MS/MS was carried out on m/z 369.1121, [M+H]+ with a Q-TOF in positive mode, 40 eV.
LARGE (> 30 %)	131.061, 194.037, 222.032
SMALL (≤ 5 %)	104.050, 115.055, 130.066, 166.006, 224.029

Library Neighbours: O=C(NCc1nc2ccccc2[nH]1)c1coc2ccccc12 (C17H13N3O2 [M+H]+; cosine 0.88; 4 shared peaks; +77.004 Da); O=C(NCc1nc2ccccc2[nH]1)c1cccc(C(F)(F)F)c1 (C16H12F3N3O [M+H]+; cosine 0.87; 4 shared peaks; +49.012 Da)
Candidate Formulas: C19H17ClN4O2 (+2.2 ppm), C11H20F4N2O5S (+5.2 ppm), C13H22Cl2N4O4 (+8.2 ppm), C20H20N2OS2 (+8.5 ppm), C10H18F2N8OS2 (+9.6 ppm); 138 CHNOPSFCl formulas within 10 ppm
Formula: C19H17ClN4O2
Groups: amide, lactam, benzene ring, imidazole, aryl chloride
Smiles: O=C(NCc1nc2ccccc2[nH]1)c1cc(N2CCCC2=O)ccc1Cl
Name: N-[(1H-1,3-benzodiazol-2-yl)methyl]-2-chloro-5-(2-oxopyrrolidin-1-yl)benzamide
